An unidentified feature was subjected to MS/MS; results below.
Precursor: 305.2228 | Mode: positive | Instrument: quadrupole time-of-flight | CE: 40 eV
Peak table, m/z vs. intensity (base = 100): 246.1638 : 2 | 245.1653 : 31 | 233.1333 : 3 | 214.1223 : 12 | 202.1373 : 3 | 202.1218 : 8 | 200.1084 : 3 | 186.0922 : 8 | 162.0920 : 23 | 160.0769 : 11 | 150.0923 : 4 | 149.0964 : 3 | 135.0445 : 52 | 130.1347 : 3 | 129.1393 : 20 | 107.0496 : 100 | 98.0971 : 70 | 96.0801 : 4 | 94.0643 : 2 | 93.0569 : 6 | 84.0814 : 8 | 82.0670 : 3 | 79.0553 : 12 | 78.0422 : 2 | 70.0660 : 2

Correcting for [M+H]+, the parent compound comes out at 305.2228 - 1.0073 = 304.2155 Da.
Even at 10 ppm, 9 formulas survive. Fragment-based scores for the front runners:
C11H28N8S -0.8 ppm, 50%
C18H28N2O2 +1.5 ppm, 92%
C13H29ClN6 +4.3 ppm, 80%
With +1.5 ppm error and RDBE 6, C18H28N2O2 fits the fragments better than the alternatives.
Explaining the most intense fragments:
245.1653 C15H21N2O+, loss of C3H8O
162.0920 C10H12NO+, loss of C8H17NO
135.0445 C8H7O2+, loss of C10H22N2
107.0496 C7H7O+, loss of C11H22N2O
98.0971 C6H12N+, loss of C12H17NO2
Cleaved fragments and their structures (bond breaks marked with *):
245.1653 *c1ccccc1CC(=O)N1CCCC(CNC)C1
135.0445 *Oc1ccccc1CC(*)=O
107.0496 *Cc1ccccc1O*
Identification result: 1-{3-[(methylamino)methyl]piperidin-1-yl}-2-[2-(propan-2-yloxy)phenyl]ethan-1-one (C18H28N2O2) with SMILES CNCC1CCCN(C(=O)Cc2ccccc2OC(C)C)C1.
Stereochemistry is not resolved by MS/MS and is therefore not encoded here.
